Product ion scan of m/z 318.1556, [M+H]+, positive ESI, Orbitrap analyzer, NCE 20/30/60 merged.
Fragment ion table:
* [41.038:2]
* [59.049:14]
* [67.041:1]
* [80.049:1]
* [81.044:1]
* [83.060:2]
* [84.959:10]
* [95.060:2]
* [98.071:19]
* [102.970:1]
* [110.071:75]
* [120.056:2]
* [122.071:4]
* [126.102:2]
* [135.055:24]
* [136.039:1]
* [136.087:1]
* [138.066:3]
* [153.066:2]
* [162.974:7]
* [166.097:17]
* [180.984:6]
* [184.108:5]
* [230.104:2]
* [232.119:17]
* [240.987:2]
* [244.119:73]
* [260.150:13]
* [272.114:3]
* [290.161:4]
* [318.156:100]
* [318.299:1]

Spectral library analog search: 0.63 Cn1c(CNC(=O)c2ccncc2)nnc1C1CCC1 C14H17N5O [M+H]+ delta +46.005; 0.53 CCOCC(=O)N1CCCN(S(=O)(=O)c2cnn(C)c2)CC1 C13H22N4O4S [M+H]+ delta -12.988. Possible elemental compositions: C15H19N5O3 (-1.5 ppm), C14H27Cl2F2N (-1.7 ppm), C10H19F4N5O2 (+2.6 ppm), C9H25Cl2N7O (-4.5 ppm); 17 CHNOPSFCl formulas within 5 ppm. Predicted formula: C15H19N5O3. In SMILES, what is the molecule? c1c(C)nn(-c2nc(=O)c3c([nH]2)CCC3)c1NC(=O)COCC.
